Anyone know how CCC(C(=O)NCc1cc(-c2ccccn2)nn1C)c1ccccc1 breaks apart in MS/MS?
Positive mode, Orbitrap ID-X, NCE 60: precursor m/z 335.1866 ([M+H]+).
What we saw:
S (over 30%): [130.065 172.087]
M (5 to 30%): [68.049 91.054 105.044 117.057 119.085 129.057 160.087]
W (up to 5%): [144.068 157.063 187.098]
